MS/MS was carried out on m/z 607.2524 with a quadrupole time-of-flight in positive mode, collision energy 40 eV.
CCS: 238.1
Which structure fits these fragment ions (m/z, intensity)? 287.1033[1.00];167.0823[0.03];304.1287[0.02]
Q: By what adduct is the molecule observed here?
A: [2M+H]+
Q: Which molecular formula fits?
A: C15H17N3O4
Q: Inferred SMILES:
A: COc1ccc(C(N)=O)cc1NC(=O)Cc1c(C)noc1C
